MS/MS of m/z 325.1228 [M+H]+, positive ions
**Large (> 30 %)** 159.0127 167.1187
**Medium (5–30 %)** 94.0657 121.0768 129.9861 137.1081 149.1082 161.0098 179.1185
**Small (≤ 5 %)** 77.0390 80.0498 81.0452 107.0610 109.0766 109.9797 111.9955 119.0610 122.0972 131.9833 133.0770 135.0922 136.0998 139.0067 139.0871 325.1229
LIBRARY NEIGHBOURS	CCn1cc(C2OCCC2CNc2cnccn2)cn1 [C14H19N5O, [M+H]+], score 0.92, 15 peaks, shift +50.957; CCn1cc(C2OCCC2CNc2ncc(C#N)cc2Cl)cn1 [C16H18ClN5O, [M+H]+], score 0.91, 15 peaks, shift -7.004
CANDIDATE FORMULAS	C15H18ClFN4O (+0.6 ppm), C14H22ClFO5 (+4.8 ppm), C14H19F3O5 (-9.1 ppm); 61 CHNOPSFCl formulas within 10 ppm
FORMULA	C15H18ClFN4O
FRAGMENTS	179.1185 C10H15N2O+; 167.1187 C9H15N2O+; 159.0127 C6H5ClFN2+; 129.9861 C5H2ClFN+; 94.0657 C6H8N+
SMILES	CCn1cc(C2OCCC2CNc2ncc(Cl)cc2F)cn1
INSTRUMENT	Bruker timsTOF Pro 2
COLLISION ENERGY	20/40/60 eV combined
CCS	172.2
